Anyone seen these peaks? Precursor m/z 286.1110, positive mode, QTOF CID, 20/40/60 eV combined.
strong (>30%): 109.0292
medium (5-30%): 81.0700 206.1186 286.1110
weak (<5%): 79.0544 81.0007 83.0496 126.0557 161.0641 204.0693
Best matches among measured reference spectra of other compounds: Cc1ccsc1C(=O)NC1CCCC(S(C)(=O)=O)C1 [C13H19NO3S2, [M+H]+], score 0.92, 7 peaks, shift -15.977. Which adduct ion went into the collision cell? [M+H]+. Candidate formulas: C13H19NO4S (+0.9 ppm), C14H12FN5O (+4.0 ppm), C7H20N5O3PS (+4.5 ppm), C9H19NO9 (-7.9 ppm), C12H22Cl2FNO (-8.9 ppm); 28 CHNOPSFCl formulas within 10 ppm. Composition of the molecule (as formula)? C13H19NO4S. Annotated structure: Cc1ccc(C(=O)NC2CCCCC2S(C)(=O)=O)o1.
